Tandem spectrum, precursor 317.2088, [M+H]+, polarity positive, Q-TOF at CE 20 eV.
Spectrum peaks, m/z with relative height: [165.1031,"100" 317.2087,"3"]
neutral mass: 316.2012
formula: C16H24N6O
fragments: 165.1031 C9H13N2O+
smiles: CCn1cc(C(=O)N2CCCC(n3cncn3)C2)c(C(C)C)n1
